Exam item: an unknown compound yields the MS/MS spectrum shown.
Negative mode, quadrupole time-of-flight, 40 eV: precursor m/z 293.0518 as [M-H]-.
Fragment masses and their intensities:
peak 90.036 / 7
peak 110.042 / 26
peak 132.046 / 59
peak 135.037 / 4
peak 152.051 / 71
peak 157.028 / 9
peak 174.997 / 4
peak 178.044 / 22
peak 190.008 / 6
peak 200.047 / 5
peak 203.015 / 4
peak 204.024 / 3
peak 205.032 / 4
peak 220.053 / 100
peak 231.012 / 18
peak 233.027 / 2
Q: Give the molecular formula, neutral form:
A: C12H11FN4O2S
Q: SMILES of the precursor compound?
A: CC(=O)Nc1ccc(F)c(C(=O)Nc2nnc(C)s2)c1
